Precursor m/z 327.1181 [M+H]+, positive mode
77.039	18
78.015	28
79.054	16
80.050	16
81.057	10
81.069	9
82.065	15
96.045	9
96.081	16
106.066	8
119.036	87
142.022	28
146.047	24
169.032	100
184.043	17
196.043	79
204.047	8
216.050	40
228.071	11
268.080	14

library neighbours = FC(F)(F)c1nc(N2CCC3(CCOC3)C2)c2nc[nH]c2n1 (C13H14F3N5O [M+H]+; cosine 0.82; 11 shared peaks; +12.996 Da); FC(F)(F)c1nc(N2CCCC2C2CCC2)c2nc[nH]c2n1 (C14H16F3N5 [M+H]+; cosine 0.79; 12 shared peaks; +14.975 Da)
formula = C13H13F3N6O
rdbe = 9
smiles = C12(CCN(c3nc(C(F)(F)F)nc4[nH]cnc34)C1)CNC(=O)C2
instrument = Bruker timsTOF Pro 2
collision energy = 60 eV
ccs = 173.2
